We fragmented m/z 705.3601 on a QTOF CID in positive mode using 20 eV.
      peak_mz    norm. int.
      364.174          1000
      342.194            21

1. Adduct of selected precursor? [2M+Na]+
2. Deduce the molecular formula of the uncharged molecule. C18H23N5O2
3. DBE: 10
